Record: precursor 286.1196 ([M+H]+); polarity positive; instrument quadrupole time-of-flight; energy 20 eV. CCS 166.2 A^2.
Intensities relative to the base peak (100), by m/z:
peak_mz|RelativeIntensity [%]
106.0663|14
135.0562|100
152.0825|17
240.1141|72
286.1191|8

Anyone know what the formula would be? C15H15N3O3. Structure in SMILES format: O=C(NC(C(=O)O)c1ccccc1)c1n[nH]c2c1CCC2.
